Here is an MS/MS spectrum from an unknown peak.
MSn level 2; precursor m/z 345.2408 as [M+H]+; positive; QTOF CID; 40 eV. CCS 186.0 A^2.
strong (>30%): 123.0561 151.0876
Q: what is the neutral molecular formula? C18H28N6O
Structure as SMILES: CCn1nc(C)c(C(=O)N2CCCC(c3nncn3C(C)C)C2)c1C
